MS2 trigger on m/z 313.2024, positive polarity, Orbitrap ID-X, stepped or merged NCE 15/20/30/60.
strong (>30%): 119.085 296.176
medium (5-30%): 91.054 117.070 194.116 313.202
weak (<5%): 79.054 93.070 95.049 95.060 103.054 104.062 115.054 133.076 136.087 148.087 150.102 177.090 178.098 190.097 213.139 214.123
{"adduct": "[M+H]+", "neutral_mass": "312.1950", "formula": "C18H24N4O", "diagnostic_ions": "91.054 = benzyl/tropylium", "rdbe": "9", "groups": "lactam, secondary amine, benzene ring, pyrazole", "name": "rac-(5R,6S)-5-{[(3-ethylphenyl)methyl]amino}-6-(1-methyl-1H-pyrazol-4-yl)piperidin-2-one", "smiles": "C1(=O)CCC(NCc2cccc(CC)c2)C(c2cnn(C)c2)N1"}
